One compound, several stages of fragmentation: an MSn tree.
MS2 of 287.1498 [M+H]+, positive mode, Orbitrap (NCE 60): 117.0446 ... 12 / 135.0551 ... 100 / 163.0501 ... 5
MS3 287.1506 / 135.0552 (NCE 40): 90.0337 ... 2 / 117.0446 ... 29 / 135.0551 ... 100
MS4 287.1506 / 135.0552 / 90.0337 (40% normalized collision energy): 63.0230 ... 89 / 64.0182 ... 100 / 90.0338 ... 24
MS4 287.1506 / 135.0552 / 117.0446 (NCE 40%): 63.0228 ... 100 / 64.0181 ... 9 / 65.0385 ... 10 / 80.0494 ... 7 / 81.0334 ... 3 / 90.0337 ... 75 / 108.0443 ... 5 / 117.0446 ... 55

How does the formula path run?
C15H19N4O2+, minus C8H12N2O gives C7H7N2O+, minus CH3NO gives C6H4N+
C15H19N4O2+, minus C8H12N2O gives C7H7N2O+, minus H2O gives C7H5N2+
Q: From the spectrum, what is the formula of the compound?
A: C15H18N4O2
Q: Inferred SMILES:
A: C1CN(C)C2CN(C(=O)c3ccc4cc[nH]c4n3)CC2O1
